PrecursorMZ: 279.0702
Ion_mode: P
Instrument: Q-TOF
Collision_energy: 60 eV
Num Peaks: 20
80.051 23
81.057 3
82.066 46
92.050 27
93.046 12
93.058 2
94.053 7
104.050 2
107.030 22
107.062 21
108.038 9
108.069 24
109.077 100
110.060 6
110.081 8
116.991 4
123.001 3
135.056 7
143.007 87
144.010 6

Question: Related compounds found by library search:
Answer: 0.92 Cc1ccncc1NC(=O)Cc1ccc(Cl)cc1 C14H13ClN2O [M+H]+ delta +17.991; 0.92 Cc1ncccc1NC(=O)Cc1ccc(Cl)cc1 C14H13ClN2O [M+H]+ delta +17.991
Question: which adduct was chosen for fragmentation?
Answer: [M+H]+
Question: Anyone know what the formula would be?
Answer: C14H12ClFN2O
Question: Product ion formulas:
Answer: 143.007 C7H5ClF+, 108.069 C6H8N2+, 108.038 C7H5F+, 107.030 C7H4F+, 94.053 C5H6N2+
Question: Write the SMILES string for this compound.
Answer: Cc1ncccc1NC(=O)Cc1cccc(Cl)c1F
